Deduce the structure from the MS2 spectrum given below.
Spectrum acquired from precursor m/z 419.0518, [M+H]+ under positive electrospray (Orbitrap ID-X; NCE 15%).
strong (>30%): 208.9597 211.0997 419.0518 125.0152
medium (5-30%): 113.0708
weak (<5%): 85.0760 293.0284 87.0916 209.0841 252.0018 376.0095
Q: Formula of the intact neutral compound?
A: C20H20BrClN2O
Q: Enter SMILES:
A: O=C(C=Cc1ccc(Br)cc1)N1CCN(Cc2ccc(Cl)cc2)CC1
